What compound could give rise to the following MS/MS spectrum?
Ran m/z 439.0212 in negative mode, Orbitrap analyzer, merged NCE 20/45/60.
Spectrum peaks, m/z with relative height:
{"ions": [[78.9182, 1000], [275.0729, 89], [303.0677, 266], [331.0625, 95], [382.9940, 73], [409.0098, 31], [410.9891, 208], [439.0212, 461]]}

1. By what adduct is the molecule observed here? [M-H]-
2. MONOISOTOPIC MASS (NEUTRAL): 440.0284
3. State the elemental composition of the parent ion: C20H13BrFN4O2-
4. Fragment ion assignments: 410.9891 C18H9BrFN4O2-; 382.9940 C20H8BrN4-; 331.0625 C18H8FN4O2-; 303.0677 C20H7N4-; 78.9182 Br-
5. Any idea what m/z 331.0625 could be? C18H8FN4O2-
6. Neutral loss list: C2H4 (ethylene) to 410.9891
7. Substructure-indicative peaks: 78.9182 = bromide
8. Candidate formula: C20H14BrFN4O2
9. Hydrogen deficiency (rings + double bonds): 15
10. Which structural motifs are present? aniline nitrogen, benzene ring, imidazole, aryl fluoride, aryl bromide
11. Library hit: 6-bromo-N-(2,3-dihydro-1,4-benzodioxin-6-yl)-2-(4-fluorophenyl)imidazo[1,2-a]pyrazin-3-amine
12. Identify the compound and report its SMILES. Fc1ccc(-c2nc3cnc(Br)cn3c2Nc2ccc3c(c2)OCCO3)cc1
